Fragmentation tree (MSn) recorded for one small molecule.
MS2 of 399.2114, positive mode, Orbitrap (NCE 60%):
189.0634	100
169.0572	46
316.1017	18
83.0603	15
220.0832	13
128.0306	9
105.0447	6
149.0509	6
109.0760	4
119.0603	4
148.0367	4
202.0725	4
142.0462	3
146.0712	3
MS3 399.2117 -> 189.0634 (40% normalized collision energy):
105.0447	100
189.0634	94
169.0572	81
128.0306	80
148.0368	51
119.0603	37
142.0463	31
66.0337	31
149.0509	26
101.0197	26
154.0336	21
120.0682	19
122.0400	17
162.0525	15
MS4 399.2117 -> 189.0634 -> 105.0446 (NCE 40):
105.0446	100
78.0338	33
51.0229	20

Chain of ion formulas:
C18H26F3N6O+ -(C10H18N4O)-> C8H8F3N2+ -(C2H3F3)-> C6H5N2+
ADDUCT: [M+H]+
FORMULA: C18H25F3N6O
SMILES: CCCN(CCC)C(=O)c1cc2n(n1)C(C(F)(F)F)CC(c1cnn(C)c1)N2
